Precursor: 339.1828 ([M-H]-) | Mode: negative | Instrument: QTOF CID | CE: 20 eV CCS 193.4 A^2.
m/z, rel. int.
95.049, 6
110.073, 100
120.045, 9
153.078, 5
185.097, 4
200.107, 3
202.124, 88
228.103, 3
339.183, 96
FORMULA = C19H24N4O2
FRAGMENTS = 202.124 C13H16NO-, 120.045 C7H6NO-, 110.073 C5H8N3-
GROUPS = urea, benzene ring, pyrazole
SMILES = O=C(Nc1cc(C)nn1C)NC1CC2(CCCC2)Oc2ccccc21
